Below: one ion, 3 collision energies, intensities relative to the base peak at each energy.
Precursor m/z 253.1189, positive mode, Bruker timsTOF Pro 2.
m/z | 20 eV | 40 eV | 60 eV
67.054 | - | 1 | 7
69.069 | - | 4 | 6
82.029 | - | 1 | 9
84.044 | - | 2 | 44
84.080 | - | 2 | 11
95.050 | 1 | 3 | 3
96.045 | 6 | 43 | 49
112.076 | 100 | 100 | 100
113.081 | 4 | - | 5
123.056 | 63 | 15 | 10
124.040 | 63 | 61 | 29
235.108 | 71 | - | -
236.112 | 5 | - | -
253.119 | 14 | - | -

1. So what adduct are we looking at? [M+H]+
2. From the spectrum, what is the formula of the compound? C12H16N2O4
3. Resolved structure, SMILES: C(=O)(O)C1CCC(NC(=O)Cc2cc(C)on2)C1
